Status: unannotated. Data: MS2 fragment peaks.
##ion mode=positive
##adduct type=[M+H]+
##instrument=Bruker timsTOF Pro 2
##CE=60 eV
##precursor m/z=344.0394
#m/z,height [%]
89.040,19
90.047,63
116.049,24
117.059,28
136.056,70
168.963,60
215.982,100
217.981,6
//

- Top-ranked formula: C13H15BrFN3O2
- Resolved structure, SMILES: c1(NCC(=O)N2CCNC(=O)C2)ccc(Br)c(C)c1F
